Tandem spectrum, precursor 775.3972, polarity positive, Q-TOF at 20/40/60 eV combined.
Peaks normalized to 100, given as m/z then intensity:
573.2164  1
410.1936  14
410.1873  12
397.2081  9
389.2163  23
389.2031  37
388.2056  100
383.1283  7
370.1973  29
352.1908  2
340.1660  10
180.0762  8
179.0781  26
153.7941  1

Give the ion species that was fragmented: [2M+H]+. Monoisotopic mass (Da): 387.1958. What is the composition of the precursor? C42H53F2N6O6+. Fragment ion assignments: 340.1660 C19H22N3O3+; 180.0762 C8H10N3O2+. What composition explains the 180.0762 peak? C8H10N3O2+. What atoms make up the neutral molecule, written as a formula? C21H26FN3O3. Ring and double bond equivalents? 10. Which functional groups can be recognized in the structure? amide, alcohol, benzene ring, piperidine, pyrazole, aryl fluoride. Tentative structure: CC1Cc2c(C(=O)N3CCC(O)(Cc4cccc(F)c4)CC3)n[nH]c2C(C)O1.
